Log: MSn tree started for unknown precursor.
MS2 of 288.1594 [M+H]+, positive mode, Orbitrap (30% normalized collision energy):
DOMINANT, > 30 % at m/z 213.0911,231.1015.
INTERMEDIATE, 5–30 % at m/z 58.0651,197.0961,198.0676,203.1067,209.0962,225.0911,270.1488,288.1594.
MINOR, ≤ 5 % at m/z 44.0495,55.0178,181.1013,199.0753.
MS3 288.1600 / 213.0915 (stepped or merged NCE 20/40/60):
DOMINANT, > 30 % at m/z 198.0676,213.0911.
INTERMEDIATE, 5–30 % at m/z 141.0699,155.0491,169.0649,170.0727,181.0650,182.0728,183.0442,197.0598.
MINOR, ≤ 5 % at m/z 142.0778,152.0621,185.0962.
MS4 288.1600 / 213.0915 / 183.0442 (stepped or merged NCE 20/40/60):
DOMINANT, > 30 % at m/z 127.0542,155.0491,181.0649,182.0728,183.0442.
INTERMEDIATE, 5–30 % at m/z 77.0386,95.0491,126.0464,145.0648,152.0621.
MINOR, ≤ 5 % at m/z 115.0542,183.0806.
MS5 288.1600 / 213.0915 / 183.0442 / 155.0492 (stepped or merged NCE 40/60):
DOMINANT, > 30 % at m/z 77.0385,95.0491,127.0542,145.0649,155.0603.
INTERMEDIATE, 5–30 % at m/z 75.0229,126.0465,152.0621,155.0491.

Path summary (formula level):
C17H22NO3+, minus C3H9NO gives C14H13O2+, minus C2H6 gives C12H7O2+, minus CO gives C11H7O+
Which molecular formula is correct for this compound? C17H21NO3. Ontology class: Amaryllidaceae alkaloids / Galanthamine-type amaryllidaceae alkaloids. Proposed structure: c1cc(OC)c2c3c1CN(C)CCC31C=CC(O)CC1O2. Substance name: galanthamine.
